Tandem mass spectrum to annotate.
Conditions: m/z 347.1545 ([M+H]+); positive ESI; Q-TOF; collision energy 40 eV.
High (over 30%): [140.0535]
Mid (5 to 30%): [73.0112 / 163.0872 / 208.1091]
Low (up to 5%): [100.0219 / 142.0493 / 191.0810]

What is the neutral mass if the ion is [M+H]+? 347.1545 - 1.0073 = 346.1472 Da.
We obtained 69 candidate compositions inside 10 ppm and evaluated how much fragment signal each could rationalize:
C10H22N10S2 +0.6 ppm, 97%
C14H23FN4O3S -0.8 ppm, 100%
C15H27N2O3PS -2.2 ppm, 100%
C17H22N4O2S +2.5 ppm, 100%
C11H24F2N4O4S -4.1 ppm, 99%
Coverage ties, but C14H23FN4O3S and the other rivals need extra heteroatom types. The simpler C17H22N4O2S is right (+2.5 ppm; RDBE 9).
Assign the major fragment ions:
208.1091 C10H14N3O2+, loss of C7H9NS
163.0872 C9H11N2O+, loss of C8H12N2OS
140.0535 C7H10NS+, loss of C10H13N3O2
Fragment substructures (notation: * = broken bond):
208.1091 *NC(=O)c1cc(N2CCOCC2)ccn1
163.0872 *c1cc(N2CCOCC2)ccn1
140.0535 *C(C)(C)c1ncc(C)s1
The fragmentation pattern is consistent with Cc1cnc(C(C)(C)NC(=O)c2cc(N3CCOCC3)ccn2)s1, formula C17H22N4O2S.
